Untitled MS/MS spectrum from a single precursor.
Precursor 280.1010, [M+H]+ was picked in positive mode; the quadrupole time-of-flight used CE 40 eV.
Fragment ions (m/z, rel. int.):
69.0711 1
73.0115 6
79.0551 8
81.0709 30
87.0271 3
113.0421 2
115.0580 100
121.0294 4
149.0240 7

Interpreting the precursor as [M+H]+ gives M = 280.1010 - 1.0073, i.e. 279.0937 Da.
Formula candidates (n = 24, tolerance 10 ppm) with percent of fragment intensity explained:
C7H17N7OS2 +0.4 ppm, 100%
C11H18FNO4S -1.2 ppm, 100%
C14H17NO3S +2.9 ppm, 100%
C9H18ClN5OS +6.0 ppm, 100%
C8H18N5O2PS +6.6 ppm, 100%
Equal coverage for C14H17NO3S and C7H17N7OS2 in the MS/MS; the formula we report is C14H17NO3S (+2.9 ppm, RDBE 7).
Can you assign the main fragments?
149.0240 C8H5O3+, loss of C6H13NS
121.0294 C7H5O2+, loss of C7H13NOS
115.0580 C6H11S+, loss of C8H7NO3
87.0271 C4H7S+, loss of C10H11NO3
81.0709 C6H9+, loss of C8H9NO3S
79.0551 C6H7+, loss of C8H11NO3S
73.0115 C3H5S+, loss of C11H13NO3
Verdict: CC1(CNC(=O)c2cccc(C(=O)O)c2)CCCS1 (formula C14H17NO3S).
